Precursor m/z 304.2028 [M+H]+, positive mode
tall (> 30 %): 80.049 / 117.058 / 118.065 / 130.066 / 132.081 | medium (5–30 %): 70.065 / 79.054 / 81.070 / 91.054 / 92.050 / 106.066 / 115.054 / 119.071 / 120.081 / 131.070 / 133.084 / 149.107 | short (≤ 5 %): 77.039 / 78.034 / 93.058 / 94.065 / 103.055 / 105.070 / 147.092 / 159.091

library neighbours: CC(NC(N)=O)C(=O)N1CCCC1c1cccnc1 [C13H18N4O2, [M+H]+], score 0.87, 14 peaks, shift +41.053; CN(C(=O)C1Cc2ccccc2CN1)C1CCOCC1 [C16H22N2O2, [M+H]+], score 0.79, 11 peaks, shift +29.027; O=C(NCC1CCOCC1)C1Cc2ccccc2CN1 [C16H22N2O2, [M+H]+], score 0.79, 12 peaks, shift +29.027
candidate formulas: C10H25N9S (+0.5 ppm), C14H26FN3O3 (-1.0 ppm), C17H25N3O2 (+2.8 ppm), C14H26F5N (-10.0 ppm); 11 CHNOPSFCl formulas within 10 ppm
formula: C17H25N3O2
name: 4-methyl-N-{2-oxo-2-[2-(pyridin-3-yl)pyrrolidin-1-yl]ethyl}pentanamide
smiles: CC(C)CCC(=O)NCC(=O)N1CCCC1c1cccnc1
instrument: Bruker timsTOF Pro 2
collision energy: 60 eV
ccs: 173.1
